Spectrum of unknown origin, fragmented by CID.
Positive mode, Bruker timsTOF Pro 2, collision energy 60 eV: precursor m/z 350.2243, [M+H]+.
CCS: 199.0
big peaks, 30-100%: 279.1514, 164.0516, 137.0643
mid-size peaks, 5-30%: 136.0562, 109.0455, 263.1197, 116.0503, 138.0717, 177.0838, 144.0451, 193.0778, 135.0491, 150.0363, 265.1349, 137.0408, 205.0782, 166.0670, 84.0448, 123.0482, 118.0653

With [M+H]+ as the ion type, we get M = 350.2243 - 1.0073 = 349.2170.
10 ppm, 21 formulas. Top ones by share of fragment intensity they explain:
C19H28FN3O2 +1.3 ppm, 98%
C14H31N5O3S +6.5 ppm, 64%
C15H24FN9 +9.0 ppm, 70%
Flag: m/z 164.0516 has no C15H24FN9-derived formula; C19H28FN3O2 gives C9H7FNO+.
Result: C19H28FN3O2 explains the most MS/MS signal at +1.3 ppm, RDBE 7.
Top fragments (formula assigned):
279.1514 C15H20FN2O2+, loss of C4H9N
263.1197 C14H16FN2O2+, loss of C5H13N
193.0778 C10H10FN2O+, loss of C9H19NO
177.0838 C10H10FN2+, loss of C9H19NO2
164.0516 C9H7FNO+, loss of C10H22N2O
138.0717 C8H9FN+, loss of C11H20N2O2
137.0643 C8H8FN+, loss of C11H21N2O2
136.0562 C8H7FN+, loss of C11H22N2O2
109.0455 C7H6F+, loss of C12H23N3O2; fluorobenzyl
Explained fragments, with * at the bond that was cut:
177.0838 *c1ccc(N2CCN(*)CC2)c(F)c1
Output: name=4-[4-(4-ethylpiperazin-1-yl)-3-fluorobenzoyl]-2,6-dimethylmorpholine; formula=C19H28FN3O2; smiles=C(C)N1CCN(c2ccc(C(=O)N3CC(C)OC(C)C3)cc2F)CC1
